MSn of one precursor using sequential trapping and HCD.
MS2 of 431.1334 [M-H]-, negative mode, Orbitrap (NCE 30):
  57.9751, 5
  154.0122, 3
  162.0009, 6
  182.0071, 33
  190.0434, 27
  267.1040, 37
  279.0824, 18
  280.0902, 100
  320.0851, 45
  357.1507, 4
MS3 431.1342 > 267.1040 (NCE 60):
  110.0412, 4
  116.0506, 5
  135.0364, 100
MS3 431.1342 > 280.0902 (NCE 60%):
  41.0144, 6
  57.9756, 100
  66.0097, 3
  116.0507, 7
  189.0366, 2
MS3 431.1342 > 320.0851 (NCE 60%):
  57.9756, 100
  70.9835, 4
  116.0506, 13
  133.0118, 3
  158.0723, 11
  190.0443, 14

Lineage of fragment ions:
C24H20FN4OS- -(C6H6FN)-> C18H14N3OS-
Q: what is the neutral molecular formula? C24H21FN4OS
Suggested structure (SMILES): O=C(CSc1nnc(Cc2ccccc2)n1Cc1ccccc1)Nc1ccc(F)cc1
